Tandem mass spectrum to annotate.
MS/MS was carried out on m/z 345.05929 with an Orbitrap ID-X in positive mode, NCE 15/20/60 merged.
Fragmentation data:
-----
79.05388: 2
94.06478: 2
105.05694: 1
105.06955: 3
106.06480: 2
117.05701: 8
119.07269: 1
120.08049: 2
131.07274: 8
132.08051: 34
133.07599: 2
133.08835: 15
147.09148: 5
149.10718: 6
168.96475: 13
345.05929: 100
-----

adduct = [M+H]+
formula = C17H17BrN2O
groups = amide, benzene ring, pyridine, aryl bromide
smiles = O=C(Cc1ccc(Br)cc1)NCc1ccc(C2CC2)nc1
name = 2-(4-bromophenyl)-N-[(6-cyclopropylpyridin-3-yl)methyl]acetamide
